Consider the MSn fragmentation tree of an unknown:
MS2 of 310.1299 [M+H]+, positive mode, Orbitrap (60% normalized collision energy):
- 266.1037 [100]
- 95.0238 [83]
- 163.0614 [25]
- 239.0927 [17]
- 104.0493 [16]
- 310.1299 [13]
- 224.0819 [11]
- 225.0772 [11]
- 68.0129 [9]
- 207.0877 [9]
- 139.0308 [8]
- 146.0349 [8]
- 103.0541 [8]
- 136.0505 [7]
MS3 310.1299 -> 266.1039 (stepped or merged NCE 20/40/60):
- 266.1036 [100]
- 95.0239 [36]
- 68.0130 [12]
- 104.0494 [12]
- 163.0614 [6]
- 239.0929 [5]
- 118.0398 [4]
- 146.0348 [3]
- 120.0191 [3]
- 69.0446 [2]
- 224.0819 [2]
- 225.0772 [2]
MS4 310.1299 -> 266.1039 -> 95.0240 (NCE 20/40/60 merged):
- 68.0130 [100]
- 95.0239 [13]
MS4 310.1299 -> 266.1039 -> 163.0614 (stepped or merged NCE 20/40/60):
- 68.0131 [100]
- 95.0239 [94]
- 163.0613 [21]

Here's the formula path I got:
C16H16N5O2+ -(C2H4O)-> C14H12N5O+
Formula: C16H15N5O2. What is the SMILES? O=c1nc(-c2ccccc2)[nH]c2nc(N3CCOCC3)ncc12.
